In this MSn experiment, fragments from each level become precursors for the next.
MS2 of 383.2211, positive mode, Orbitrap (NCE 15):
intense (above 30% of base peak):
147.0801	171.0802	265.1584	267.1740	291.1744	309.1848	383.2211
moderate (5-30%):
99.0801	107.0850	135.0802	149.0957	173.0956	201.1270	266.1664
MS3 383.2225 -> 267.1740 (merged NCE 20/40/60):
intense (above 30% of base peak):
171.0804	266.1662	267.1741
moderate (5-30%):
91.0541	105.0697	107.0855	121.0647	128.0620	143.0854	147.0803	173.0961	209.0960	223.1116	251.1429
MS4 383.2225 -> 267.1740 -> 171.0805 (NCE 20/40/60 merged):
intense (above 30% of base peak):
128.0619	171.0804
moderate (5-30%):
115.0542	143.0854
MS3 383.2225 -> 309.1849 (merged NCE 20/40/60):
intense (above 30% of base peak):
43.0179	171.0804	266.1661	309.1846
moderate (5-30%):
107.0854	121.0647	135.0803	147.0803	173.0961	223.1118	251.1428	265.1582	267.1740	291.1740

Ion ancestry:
C24H31O4+ -(C5H8O3)-> C19H23O+ -(C7H12)-> C12H11O+
C24H31O4+ -(C3H6O2)-> C21H25O2+
Question: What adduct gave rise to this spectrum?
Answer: [M+H-H2O]+
Question: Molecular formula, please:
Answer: C24H32O5
Question: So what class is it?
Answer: Steroids and steroid derivatives / Pregnane steroids
Question: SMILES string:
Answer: CCC(=O)OC1(C(C)=O)CCC2C3CCC4=CC(=O)C=CC4(C)C3C(O)CC21C
Question: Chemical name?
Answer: deprodone propionate
